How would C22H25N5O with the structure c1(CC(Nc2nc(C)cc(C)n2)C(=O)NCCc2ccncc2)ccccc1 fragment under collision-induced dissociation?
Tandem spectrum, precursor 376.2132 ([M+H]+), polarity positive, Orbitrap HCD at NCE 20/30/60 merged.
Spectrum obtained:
| m/z | rel. int. | ion |
|---|---|---|
| 103.054 | 2 | C8H7+ |
| 106.065 | 33 | C7H8N+ |
| 124.087 | 3 | C6H10N3+ |
| 182.084 | 2 |  |
| 197.107 | 16 | C13H13N2+ |
| 199.123 | 2 |  |
| 209.107 | 3 | C14H13N2+ |
| 226.134 | 100 | C14H16N3+ |
| 254.129 | 49 | C15H16N3O+ |
| 271.155 | 13 | C15H19N4O+ |
| 376.213 | 7 | C22H26N5O+ |
